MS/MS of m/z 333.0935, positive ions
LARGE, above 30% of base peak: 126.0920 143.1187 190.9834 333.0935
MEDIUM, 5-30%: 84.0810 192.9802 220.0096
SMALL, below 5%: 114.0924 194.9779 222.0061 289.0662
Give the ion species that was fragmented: [M+H]+
Which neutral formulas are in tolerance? C15H19Cl2FN2O (+1.1 ppm), C10H18F2N2O6S (+2.6 ppm), C19H10F2N4 (-3.4 ppm), C14H8N10O (-6.1 ppm); 85 CHNOPSFCl formulas within 10 ppm
Formula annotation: C15H19Cl2FN2O
Annotate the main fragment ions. 190.9834 C8H6Cl2F+; 143.1187 C7H15N2O+; 126.0920 C7H12NO+
Key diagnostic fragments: 84.0810 = tetrahydropyridinium (piperidine type)
Proposed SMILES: CC(=O)N1CCC(NC(C)c2c(Cl)ccc(F)c2Cl)CC1
State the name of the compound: 1-(4-{[1-(2,6-dichloro-3-fluorophenyl)ethyl]amino}piperidin-1-yl)ethan-1-one
Instrument: Bruker timsTOF Pro 2
CE: 20 eV
Collision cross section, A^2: 167.1
